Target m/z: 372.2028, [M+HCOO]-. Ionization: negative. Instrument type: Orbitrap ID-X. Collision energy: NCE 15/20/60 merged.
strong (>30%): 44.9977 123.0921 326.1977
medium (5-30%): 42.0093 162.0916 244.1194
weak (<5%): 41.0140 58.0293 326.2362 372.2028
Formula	C18H25N5O
Smiles	O=C(CCCc1ccccc1)NCc1nnnn1C1CCCCC1
